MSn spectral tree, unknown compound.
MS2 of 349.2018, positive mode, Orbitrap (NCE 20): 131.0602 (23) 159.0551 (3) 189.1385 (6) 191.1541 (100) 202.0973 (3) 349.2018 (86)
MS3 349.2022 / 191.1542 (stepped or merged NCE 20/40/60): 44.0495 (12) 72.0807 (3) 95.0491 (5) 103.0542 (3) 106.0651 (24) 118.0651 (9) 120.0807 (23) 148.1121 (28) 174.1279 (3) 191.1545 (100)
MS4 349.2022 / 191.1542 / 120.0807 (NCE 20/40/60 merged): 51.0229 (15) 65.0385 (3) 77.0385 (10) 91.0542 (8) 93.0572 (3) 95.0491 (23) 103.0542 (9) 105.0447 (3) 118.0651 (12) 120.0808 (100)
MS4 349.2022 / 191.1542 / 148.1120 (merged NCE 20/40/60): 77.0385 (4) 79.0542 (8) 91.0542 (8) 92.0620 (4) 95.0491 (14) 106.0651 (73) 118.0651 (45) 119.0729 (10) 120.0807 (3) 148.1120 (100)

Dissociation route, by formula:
C21H25N4O+, minus C9H6N2O gives C12H19N2+, minus C4H9N gives C8H10N+
C21H25N4O+, minus C9H6N2O gives C12H19N2+, minus C2H5N gives C10H14N+
1. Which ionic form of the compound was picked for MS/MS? [M+H]+
2. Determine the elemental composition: C21H24N4O
3. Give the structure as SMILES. CCC1CN(c2ccccc2)CCN1C(=O)Cc1c[nH]c2ncccc12
4. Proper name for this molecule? 1-(2-ethyl-4-phenylpiperazin-1-yl)-2-{1H-pyrrolo[2,3-b]pyridin-3-yl}ethan-1-one
